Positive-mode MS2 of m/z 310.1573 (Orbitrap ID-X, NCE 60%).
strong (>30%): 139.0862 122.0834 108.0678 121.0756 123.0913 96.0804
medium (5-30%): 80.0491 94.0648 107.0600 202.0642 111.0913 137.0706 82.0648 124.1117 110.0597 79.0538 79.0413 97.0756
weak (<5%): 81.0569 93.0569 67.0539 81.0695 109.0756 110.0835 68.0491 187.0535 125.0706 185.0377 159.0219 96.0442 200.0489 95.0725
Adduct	[M+H]+
Neutral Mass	309.1511
Fragments	123.0913 C7H11N2+, 122.0834 C7H10N2+, 121.0756 C7H9N2+, 108.0678 C6H8N2+, 96.0804 C6H10N+
Formula	C15H23N3O2S
Rdbe	6
Groups	sulfonamide, pyridine, pyrrolidine
Smiles	CN(C)c1ccc(S(=O)(=O)N2CCCC2C2CCC2)cn1
